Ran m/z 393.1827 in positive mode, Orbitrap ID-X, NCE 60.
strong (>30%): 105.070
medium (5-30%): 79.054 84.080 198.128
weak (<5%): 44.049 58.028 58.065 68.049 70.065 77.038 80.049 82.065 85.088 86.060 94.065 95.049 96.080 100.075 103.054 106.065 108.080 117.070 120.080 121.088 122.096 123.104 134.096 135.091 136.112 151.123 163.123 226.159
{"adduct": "[M+H]+", "formula": "C20H28N2O4S", "smiles": "CC1OC2(CC3CCC(C2)N3S(=O)(=O)CCc2ccccc2)CN(C)C1=O", "name": "4',6'-dimethyl-8-(2-phenylethanesulfonyl)-8-azaspiro[bicyclo[3.2.1]octane-3,2'-morpholin]-5'-one"}
